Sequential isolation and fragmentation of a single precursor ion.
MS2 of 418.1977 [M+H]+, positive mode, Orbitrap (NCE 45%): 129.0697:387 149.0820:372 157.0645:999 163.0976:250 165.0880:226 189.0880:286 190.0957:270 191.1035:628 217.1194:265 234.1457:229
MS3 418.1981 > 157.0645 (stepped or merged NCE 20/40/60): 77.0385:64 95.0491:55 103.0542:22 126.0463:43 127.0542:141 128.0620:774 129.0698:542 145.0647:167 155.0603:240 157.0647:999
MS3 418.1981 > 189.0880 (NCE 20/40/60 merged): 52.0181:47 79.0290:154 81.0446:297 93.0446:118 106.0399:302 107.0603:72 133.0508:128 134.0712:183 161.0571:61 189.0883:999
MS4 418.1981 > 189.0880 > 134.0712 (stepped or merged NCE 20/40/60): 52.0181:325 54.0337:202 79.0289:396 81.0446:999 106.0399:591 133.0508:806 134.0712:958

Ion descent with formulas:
C22H24N7O2+ -(C11H15N7O)-> C11H9O+
C22H24N7O2+ -(C14H15NO2)-> C8H9N6+ -(CHN3)-> C7H8N3+
1. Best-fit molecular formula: C22H23N7O2
2. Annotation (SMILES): CCn1nnc2c(N3CCN(C(=O)COc4ccc5ccccc5c4)CC3)ncnc21
